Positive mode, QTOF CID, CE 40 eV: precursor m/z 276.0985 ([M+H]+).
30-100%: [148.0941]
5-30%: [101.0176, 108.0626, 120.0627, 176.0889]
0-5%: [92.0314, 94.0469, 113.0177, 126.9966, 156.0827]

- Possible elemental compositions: C11H15F2N3OS (+3.0 ppm), C10H17ClF3NO2 (+4.5 ppm), C6H18FN5O2S2 (+9.6 ppm); 29 CHNOPSFCl formulas within 10 ppm
- What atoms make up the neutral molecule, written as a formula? C11H15F2N3OS
- Calculate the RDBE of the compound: 5
- Deduced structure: O=C(Nc1nccs1)C1CCCN(CC(F)F)C1
